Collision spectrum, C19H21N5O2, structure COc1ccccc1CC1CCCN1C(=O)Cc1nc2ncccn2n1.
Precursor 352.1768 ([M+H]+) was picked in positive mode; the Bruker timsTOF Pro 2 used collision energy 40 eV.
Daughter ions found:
strong (>30%): 91.054 [C7H7+] 121.065 [C8H9O+] 133.051 [C6H5N4+] 161.046 [C7H5N4O+]
medium (5-30%): 147.080 [C10H11O+] 175.113 [C12H15O+] 192.139 [C12H18NO+]
